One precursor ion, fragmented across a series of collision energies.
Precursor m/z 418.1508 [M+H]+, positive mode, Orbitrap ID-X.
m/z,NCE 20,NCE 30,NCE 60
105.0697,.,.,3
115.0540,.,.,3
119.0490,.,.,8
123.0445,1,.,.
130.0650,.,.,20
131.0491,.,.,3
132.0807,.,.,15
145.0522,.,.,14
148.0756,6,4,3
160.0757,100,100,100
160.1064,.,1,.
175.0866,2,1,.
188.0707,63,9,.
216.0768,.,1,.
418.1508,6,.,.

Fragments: 160.0757 C10H10NO+; 145.0522 C9H7NO+; 132.0807 C9H10N+; 130.0650 C9H8N+
Formula: C22H19N5O4
Smiles: CC1(c2cccc(-c3noc(CN4CCc5ccccc5C4=O)n3)c2)NC(=O)NC1=O
